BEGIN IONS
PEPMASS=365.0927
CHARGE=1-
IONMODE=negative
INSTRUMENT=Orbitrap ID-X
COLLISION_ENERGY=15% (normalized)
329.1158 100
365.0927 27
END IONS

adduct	[M+Cl]-
neutral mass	330.1241
candidate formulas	C15H23FN2OS2 (-0.9 ppm), C15H15FN6O2 (-2.3 ppm), C18H22N2S2 (+2.6 ppm), C10H18N8O3S (+3.2 ppm); 32 CHNOPSFCl formulas within 5 ppm
formula	C15H15FN6O2
fragments	329.1158 C15H14FN6O2-
smiles	CCn1nnc2c(=O)n(CC(=O)NCc3ccc(F)cc3)cnc21
